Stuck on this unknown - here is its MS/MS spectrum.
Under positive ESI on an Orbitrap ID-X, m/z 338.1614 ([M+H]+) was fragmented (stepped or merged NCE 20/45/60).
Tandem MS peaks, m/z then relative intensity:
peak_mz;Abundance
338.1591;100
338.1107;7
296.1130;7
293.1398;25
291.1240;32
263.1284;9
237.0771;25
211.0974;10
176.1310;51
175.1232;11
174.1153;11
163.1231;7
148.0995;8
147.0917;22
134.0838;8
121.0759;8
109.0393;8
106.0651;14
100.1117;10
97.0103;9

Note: [M+H]+ assumed; M = 338.1614 - 1.0073 = 337.1541 Da.
The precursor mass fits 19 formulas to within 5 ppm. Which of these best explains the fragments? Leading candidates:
C10H21ClFN9O -0.1 ppm, 79%
C9H21FN9O2P +0.4 ppm, 94%
C18H19N5O2 +0.7 ppm, 97%
C15H20FN5O3 -2.7 ppm, 78%
Formula C18H19N5O2 matches the most product ion signal (+0.7 ppm, 12 rings plus double bonds).
The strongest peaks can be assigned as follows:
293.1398 C17H17N4O+, loss of formamide (or NH3 + CO) (CH3NO)
291.1240 C17H15N4O+, loss of CH5NO
263.1284 C16H15N4+, loss of C2H5NO2
237.0771 C13H9N4O+, loss of C5H11NO
211.0974 C12H11N4+, loss of C6H9NO2
109.0393 C5H5N2O+, loss of C13H15N3O
Record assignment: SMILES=c1cc2nc(-c3ccccn3)[nH]c2cc1NC(=O)C1(N)CCOCC1; formula=C18H19N5O2
